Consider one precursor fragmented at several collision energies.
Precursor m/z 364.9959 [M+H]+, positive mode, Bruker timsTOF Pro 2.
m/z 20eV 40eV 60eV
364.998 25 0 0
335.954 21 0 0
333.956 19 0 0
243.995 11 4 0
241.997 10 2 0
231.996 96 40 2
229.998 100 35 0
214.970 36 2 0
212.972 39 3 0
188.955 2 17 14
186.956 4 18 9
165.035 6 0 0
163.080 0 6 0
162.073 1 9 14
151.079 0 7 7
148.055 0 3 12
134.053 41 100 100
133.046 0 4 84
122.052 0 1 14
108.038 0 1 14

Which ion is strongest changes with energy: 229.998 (C9H10BrFN+) at the low end, 134.053 (C9H7F+) at the high end.
{"fragments": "333.956 C11H10BrFNO3S+, 229.998 C9H10BrFN+, 212.972 C9H7BrF+, 186.956 C7H5BrF+, 148.055 C9H7FN+, 134.053 C9H7F+, 133.046 C9H6F+, 122.052 C8H7F+", "formula": "C12H14BrFN2O3S", "name": "N-[(1R,2S)-2-(4-bromo-3-fluorophenyl)cyclopropyl]-2-(methylsulfamoyl)acetamide", "smiles": "CNS(=O)(=O)CC(=O)NC1CC1c1ccc(Br)c(F)c1"}
